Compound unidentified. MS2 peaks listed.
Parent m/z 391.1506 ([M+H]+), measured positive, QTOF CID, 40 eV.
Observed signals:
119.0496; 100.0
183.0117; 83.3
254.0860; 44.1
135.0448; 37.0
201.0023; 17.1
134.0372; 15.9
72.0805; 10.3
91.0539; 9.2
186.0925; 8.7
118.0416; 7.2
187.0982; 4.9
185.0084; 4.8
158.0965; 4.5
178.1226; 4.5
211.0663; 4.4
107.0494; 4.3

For [M+H]+ the neutral molecule weighs 391.1506 - 1.0073 = 390.1433.
Mass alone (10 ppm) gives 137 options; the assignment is C17H24F2N2O4S, error +2.2 ppm, RDBE 6.
Product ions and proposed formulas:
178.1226 C11H16NO+, loss of C6H9F2NO3S
158.0965 C11H12N+, loss of C6H13F2NO4S
119.0496 C8H7O+, loss of C9H18F2N2O3S
118.0416 C8H6O+, loss of C9H19F2N2O3S
91.0539 C7H7+, loss of C10H18F2N2O4S
72.0805 C4H10N+, loss of C13H15F2NO4S
We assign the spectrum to 3-[(3S)-3-(difluoromethoxy)pyrrolidine-1-carbonyl]-N,N-diethyl-4-methylbenzene-1-sulfonamide, formula C17H24F2N2O4S, SMILES CCN(CC)S(=O)(=O)c1ccc(C)c(C(=O)N2CCC(OC(F)F)C2)c1.
